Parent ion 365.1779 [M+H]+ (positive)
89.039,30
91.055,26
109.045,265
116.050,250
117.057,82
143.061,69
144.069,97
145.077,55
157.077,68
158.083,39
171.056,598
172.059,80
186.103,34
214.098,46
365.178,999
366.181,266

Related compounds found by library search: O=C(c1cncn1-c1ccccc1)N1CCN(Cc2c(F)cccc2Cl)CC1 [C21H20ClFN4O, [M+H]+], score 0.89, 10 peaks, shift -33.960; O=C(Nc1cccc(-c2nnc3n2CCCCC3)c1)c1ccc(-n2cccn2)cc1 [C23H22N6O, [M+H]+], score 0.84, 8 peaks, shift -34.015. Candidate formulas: C21H21FN4O (+1.9 ppm), C11H19F3N10O (+3.0 ppm), C11H22F2N10S (-3.1 ppm), C13H22F2N6O4 (+9.8 ppm); 66 CHNOPSFCl formulas within 10 ppm. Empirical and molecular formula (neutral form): C21H21FN4O. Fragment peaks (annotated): 171.056 C10H7N2O+, 144.069 C9H8N2+, 143.061 C9H7N2+, 116.050 C8H6N+, 109.045 C7H6F+. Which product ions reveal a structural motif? 109.045 = fluorobenzyl. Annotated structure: O=C(c1cncn1-c1ccccc1)N1CCN(Cc2ccccc2F)CC1. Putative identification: 1-[(2-fluorophenyl)methyl]-4-(1-phenyl-1H-imidazole-5-carbonyl)piperazine. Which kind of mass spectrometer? Bruker timsTOF Pro 2. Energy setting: 20/40/60 eV combined. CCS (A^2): 189.6.
